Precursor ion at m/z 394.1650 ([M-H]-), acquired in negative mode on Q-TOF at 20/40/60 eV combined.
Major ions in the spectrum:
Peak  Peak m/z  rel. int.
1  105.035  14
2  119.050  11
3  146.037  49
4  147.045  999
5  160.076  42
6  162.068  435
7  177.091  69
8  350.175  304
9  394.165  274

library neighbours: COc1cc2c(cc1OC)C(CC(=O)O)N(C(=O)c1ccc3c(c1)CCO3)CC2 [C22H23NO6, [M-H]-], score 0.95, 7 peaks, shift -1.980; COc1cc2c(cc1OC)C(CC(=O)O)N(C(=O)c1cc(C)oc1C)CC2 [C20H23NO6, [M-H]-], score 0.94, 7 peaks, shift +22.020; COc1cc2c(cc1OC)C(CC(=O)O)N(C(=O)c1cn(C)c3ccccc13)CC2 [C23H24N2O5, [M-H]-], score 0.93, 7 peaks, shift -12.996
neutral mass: 395.1733
formula: C23H25NO5
rdbe: 12
groups: carboxylic acid; amide; methoxy; benzene ring
smiles: COc1cc2c(cc1OC)C(CC(=O)O)N(C(=O)c1ccc3c(c1)CCC3)CC2
